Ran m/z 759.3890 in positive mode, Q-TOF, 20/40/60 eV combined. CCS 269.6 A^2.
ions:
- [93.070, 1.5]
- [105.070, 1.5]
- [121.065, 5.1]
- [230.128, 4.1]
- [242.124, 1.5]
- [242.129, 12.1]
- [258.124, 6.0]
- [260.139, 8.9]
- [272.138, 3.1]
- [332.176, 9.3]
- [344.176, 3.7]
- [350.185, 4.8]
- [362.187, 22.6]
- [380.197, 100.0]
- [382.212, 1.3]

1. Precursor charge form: [2M+H]+
2. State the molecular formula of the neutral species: C22H25N3O3
3. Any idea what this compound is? 4-ethyl-1-{[4-(hydroxymethyl)phenyl]methyl}-3-[(2S,3S)-3-phenyloxolan-2-yl]-4,5-dihydro-1H-1,2,4-triazol-5-one
4. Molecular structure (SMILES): CCn1c(C2OCCC2c2ccccc2)nn(Cc2ccc(CO)cc2)c1=O
